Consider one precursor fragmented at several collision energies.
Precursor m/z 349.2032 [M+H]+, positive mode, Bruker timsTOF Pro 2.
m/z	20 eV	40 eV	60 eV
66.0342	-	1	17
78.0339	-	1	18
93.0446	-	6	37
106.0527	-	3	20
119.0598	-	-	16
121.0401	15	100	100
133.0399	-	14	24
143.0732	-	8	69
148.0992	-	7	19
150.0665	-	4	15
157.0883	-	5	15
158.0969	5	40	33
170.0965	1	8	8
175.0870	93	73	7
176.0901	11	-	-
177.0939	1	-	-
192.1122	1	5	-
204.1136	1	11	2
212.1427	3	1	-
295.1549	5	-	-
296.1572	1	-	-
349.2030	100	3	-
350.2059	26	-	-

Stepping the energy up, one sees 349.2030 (C21H25N4O+) lose its lead to 121.0401 (C6H5N2O+).
formula: C21H24N4O
smiles: Cc1ccc2[nH]cc(CCNC(=O)c3ccc(NCC4CC4)nc3)c2c1
